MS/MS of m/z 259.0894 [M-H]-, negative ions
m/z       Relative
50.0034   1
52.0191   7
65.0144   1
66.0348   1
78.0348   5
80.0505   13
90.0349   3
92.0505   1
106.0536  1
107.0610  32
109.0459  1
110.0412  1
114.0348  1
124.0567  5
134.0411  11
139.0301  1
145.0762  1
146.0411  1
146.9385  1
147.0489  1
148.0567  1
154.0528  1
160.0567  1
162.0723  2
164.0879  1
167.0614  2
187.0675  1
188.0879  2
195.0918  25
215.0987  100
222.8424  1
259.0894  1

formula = C14H13FN2O2
fragments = 215.0987 C13H12FN2-; 195.0918 C13H11N2-; 107.0610 C6H7N2-; 78.0348 C5H4N-; 52.0191 C3H2N-
smiles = Cc1cc(F)c(C(=O)O)cc1-n1cnc(C2CC2)c1
name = 5-(4-cyclopropyl-1H-imidazol-1-yl)-2-fluoro-4-methylbenzoic acid
instrument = Orbitrap ID-X, MSn scans merged into one pseudo-MS2
collision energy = NCE 15/20/40/60 merged
